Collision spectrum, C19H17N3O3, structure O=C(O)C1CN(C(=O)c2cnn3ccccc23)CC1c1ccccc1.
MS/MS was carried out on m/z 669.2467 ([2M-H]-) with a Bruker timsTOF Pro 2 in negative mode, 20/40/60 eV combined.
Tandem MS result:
High: 334.120 [C19H16N3O3-]. Mid: 117.070 [C9H9-], 160.052 [C8H6N3O-]. Low: 290.131 [C18H16N3O-].
